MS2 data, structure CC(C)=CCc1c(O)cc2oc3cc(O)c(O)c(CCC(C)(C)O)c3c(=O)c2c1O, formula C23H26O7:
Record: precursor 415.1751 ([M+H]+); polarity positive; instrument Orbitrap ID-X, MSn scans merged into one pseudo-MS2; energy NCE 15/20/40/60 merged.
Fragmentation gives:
119.0853[3];201.0545[2];
229.0495[6] (C13H9O4+);257.0443[54] (C14H9O5+);
285.0394[87] (C15H9O6+);286.0470[4] (C15H10O6+);
308.0681[3] (C18H12O5+);323.0913[2] (C19H15O5+);
341.1016[100] (C19H17O6+);397.1643[55] (C23H25O6+)
